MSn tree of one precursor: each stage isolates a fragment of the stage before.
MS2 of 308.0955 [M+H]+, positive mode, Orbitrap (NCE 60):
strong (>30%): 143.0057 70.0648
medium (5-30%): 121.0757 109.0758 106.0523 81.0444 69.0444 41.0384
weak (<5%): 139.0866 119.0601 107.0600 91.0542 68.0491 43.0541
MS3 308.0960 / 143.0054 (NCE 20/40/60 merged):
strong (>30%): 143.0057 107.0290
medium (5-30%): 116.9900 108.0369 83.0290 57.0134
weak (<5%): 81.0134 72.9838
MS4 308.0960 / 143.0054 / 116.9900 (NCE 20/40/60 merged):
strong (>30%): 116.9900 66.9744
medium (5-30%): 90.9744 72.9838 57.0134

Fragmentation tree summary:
C15H16ClFN3O+, minus C8H11N3O gives C7H5ClF+, minus C2H2 gives C5H3ClF+
FORMULA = C15H15ClFN3O
SMILES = O=C(Cc1c(F)cccc1Cl)N1CC(Cn2ccnc2)C1
NAME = 2-(2-chloro-6-fluorophenyl)-1-{3-[(1H-imidazol-1-yl)methyl]azetidin-1-yl}ethan-1-one
